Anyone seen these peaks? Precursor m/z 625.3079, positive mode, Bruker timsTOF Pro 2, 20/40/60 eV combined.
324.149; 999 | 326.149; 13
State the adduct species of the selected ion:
[2M+Na]+
Formula:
C17H20FN3O
